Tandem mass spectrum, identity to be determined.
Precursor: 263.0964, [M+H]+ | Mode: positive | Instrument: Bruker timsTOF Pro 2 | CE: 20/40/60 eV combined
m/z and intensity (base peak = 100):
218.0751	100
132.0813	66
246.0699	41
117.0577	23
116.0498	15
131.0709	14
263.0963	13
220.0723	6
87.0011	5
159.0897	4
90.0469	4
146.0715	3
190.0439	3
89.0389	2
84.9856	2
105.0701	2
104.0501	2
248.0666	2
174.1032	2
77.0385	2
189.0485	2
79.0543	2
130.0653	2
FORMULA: C12H14N4OS
SMILES: c1(-c2ccc(CC)cc2)nnc(SCC(N)=O)[nH]1
